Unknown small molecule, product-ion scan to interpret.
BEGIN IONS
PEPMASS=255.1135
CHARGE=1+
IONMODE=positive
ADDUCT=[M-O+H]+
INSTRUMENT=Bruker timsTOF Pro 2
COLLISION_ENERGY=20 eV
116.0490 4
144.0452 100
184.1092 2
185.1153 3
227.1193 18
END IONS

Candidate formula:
C15H14N2O3
Report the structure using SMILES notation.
Cc1ccc(C(=O)O)cc1NC(=O)Cc1ccncc1
